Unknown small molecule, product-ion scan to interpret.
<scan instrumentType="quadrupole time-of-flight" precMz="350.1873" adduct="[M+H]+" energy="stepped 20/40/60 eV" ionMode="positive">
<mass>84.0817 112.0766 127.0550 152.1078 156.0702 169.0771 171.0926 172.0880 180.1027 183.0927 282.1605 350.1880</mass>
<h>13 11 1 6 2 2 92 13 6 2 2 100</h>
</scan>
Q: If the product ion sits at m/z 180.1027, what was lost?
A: C11H10N2
Q: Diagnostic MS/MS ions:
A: 84.0817 = tetrahydropyridinium (piperidine type)
Q: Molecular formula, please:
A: C21H23N3O2
Q: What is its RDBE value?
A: 12
Q: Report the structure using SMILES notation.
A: O=C(Nc1ccncc1-c1ccccc1)C1CCCN(C(=O)C2CC2)C1
Q: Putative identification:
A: 1-cyclopropanecarbonyl-N-(3-phenylpyridin-4-yl)piperidine-3-carboxamide
